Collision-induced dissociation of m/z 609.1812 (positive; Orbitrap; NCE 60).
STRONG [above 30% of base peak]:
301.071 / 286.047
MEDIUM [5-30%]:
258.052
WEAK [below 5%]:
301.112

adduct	[M+H]+
precursor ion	C28H33O15+
fragments	301.071 C16H13O6+, 286.047 C15H10O6+, 258.052 C14H10O5+
formula	C28H32O15
rdbe	13
np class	Shikimates and Phenylpropanoids; Flavonoids; Flavones
groups	phenol, alcohol, methoxy, glycoside, benzene ring
smiles	COc1cc(-c2cc(=O)c3c(O)cc(OC4OC(CO)C(O)C(O)C4OC4OC(C)C(O)C(O)C4O)cc3o2)ccc1O
name	7-O-[alpha-L-rhamnosyl-(1->2)-beta-D-glucosyl]chrysoeriol
main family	Rubiaceae
